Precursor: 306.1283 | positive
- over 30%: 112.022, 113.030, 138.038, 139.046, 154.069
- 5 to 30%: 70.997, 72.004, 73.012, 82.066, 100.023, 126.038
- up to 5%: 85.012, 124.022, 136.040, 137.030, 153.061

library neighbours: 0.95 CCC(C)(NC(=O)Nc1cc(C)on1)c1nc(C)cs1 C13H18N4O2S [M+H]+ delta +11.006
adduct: [M+H]+
candidate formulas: C15H19N3O2S (+4.0 ppm), C14H21ClFNO3 (+5.3 ppm), C13H21FNO4P (+5.9 ppm), C9H19ClF3N5O (-6.6 ppm), C8H22ClFN5O2P (+8.7 ppm); 42 CHNOPSFCl formulas within 10 ppm
formula: C15H19N3O2S
fragments: 154.069 C8H12NS+, 139.046 C7H9NS+, 138.038 C7H8NS+
smiles: CCC(C)(NC(=O)c1cc(C2CC2)on1)c1nc(C)cs1
instrument: Bruker timsTOF Pro 2
collision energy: 60 eV
ccs: 174.6
